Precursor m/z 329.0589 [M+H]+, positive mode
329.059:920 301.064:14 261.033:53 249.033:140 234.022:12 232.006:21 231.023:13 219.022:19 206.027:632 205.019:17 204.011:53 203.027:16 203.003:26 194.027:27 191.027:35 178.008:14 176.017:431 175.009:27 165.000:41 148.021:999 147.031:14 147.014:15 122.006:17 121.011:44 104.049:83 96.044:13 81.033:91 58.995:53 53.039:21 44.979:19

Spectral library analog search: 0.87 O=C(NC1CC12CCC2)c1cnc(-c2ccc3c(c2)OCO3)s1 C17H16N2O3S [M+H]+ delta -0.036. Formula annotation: C16H12N2O4S. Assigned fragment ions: 206.027 C10H8NO2S+, 176.017 C9H6NOS+, 148.021 C8H6NS+. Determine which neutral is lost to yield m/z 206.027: C6H5NO2. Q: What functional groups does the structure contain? amide, benzene ring, furan, thiazole. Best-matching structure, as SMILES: c12ccc(-c3ncc(C(=O)NCc4ccoc4)s3)cc1OCO2. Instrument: Orbitrap ID-X. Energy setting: stepped or merged NCE 20/45/60.
